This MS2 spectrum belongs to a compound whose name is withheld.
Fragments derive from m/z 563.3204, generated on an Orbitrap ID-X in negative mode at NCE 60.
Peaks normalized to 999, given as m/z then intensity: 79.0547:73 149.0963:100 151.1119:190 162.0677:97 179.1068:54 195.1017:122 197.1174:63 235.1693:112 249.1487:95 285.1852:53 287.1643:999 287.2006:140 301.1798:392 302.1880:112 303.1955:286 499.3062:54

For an [M+HCOO]- ion, the uncharged species has mass 563.3204 - 44.9982 = 518.3222 Da.
Only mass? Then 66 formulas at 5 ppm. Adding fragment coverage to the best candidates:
C29H49F3S2 -1.1 ppm, 100%
C31H44F2O4 +2.8 ppm, 100%
C30H46O7 -4.2 ppm, 100%
Tied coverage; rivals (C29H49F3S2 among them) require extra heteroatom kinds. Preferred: C30H46O7, -4.2 ppm, RDBE 8.
Candidate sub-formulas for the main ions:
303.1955 C19H27O3-, loss of C12H20O6
301.1798 C19H25O3-, loss of C12H22O6
287.2006 C19H27O2-, loss of C12H20O7
287.1643 C18H23O3-, loss of C13H24O6
235.1693 C15H23O2-, loss of C16H24O7
195.1017 C11H15O3-, loss of C20H32O6
151.1119 C10H15O-, loss of C21H32O8
Fragment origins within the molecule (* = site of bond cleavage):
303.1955 *C1(C)CC(=O)C2=C(C(O)CC3C2(C)CCC(O)C3(C)C)C1(*)C
301.1798 *C1(C)CC(=O)C2=C(C(O)CC3C2(C)CCC(O)C3(C)C)C1(*)C
151.1119 *CC1C(*)(C)CCC(O)C1(C)C
Hit: Ganoderic Acid C2, C30H46O7, CC(CC(=O)CC(C)C1CC(O)C2(C)C3=C(C(=O)CC12C)C1(C)CCC(O)C(C)(C)C1CC3O)C(=O)O
Classification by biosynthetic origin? Terpenoids; Triterpenoids; Lanostane, Tirucallane and Euphane triterpenoids
Biological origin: Ganoderma lucidum
